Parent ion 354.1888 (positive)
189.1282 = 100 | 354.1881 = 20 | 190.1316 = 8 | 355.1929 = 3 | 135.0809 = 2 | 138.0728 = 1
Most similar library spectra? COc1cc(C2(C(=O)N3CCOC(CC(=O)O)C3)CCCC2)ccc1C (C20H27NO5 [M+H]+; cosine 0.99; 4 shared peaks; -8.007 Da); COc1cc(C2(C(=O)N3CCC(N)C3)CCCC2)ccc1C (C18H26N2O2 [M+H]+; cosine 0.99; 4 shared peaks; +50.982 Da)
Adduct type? [M+H]+
Give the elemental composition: C19H25F2NO3
What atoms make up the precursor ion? C19H26F2NO3+
Propose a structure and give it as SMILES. COc1cc(C2(C(=O)N3CCC(OC(F)F)C3)CCCC2)ccc1C
Instrument: Bruker timsTOF Pro 2
Collision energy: 20 eV
